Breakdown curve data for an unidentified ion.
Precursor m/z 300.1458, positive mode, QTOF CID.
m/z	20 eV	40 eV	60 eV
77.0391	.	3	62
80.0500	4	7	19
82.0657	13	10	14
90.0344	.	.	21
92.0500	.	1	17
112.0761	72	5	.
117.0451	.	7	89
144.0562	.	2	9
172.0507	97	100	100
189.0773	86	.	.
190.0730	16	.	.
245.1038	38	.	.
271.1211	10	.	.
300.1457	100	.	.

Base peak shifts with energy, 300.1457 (C15H18N5O2+) first, then 172.0507 (C9H6N3O+) at the top of the ramp.
Name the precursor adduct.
[M+H]+
Determine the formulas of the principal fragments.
190.0730 C8H8N5O+; 189.0773 C9H9N4O+; 172.0507 C9H6N3O+; 112.0761 C6H10NO+; 92.0500 C6H6N+; 82.0657 C5H8N+; 80.0500 C5H6N+; 77.0391 C6H5+
Neutral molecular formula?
C15H17N5O2
Output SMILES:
O=C(c1ncn(-c2ccccc2)n1)N1CC(NC2COC2)C1
Give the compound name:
N-(oxetan-3-yl)-1-(1-phenyl-1H-1,2,4-triazole-3-carbonyl)azetidin-3-amine
